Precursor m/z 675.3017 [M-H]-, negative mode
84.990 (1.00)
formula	C35H39F3N8O3
groups	amide; tertiary amine; aniline nitrogen; benzene ring; piperidine; pyrazole; pyrimidine
name	NMS-P715
smiles	O(c1cc(C(=O)NC2CCN(C)CC2)ccc1Nc1ncc2c(n1)-c1c(c(C(=O)Nc3c(CC)cccc3CC)nn1C)CC2)C(F)(F)F
instrument	Orbitrap ID-X
collision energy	NCE 60
